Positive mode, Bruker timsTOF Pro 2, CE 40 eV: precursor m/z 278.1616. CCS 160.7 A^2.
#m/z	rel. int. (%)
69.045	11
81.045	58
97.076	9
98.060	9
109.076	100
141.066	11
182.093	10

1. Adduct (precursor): [M+H]+
2. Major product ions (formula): 182.093 C8H12N3O2+, 141.066 C6H9N2O2+, 109.076 C6H9N2+, 81.045 C4H5N2+, 69.045 C3H5N2+
3. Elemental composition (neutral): C13H19N5O2
4. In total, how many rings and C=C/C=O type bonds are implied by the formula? 7
5. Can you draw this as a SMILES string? C(C)n1nccc1CN1CCOCC1c1nc(C)no1
